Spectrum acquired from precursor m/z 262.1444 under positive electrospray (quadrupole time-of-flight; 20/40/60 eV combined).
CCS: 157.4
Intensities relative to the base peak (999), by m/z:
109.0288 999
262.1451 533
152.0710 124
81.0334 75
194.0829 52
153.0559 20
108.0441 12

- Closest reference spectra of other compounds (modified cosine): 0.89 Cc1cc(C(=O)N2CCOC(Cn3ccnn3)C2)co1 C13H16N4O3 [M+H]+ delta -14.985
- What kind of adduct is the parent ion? [M+H-H2O]+
- Formulas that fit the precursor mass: C15H21NO4 (+2.3 ppm), C9H22N5O3P (+6.0 ppm), C13H18FN5O (-6.6 ppm), C16H22FNS (+7.1 ppm); 14 CHNOPSFCl formulas within 10 ppm
- what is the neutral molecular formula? C15H21NO4
- What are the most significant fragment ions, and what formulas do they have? 152.0710 C8H10NO2+; 109.0288 C6H5O2+; 81.0334 C5H5O+
- Which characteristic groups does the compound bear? amide, alcohol, morpholine, furan
- SMILES: Cc1cc(C(=O)N2CCOCC2C2CCCC2O)co1
